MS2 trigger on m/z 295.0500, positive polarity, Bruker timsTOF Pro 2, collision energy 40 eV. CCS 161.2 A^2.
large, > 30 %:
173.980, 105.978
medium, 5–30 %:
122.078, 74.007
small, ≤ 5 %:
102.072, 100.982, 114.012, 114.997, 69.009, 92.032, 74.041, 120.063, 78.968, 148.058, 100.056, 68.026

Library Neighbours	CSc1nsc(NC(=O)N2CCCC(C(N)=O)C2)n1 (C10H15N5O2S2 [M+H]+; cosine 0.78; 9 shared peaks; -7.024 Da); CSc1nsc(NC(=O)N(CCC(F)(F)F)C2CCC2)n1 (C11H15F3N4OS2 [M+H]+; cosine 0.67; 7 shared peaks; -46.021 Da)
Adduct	[M+H]+
Formula	C9H12F2N4OS2
Smiles	CSc1nsc(NC(=O)N(CC(F)F)C2CC2)n1
